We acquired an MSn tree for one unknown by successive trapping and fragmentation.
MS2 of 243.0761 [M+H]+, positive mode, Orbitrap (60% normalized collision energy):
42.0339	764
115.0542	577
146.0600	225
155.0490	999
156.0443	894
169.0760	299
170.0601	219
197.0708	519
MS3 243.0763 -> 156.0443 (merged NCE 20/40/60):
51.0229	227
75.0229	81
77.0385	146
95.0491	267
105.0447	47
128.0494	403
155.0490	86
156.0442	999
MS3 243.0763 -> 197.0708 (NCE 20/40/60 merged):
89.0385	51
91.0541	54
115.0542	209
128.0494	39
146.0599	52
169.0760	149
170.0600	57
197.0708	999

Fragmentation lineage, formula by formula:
C13H11N2O3+ -(CH2O2)-> C12H9N2O+
Write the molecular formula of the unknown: C13H10N2O3. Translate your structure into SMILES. c1ccc2c(-c3nn(C)cc3C(=O)O)coc2c1.
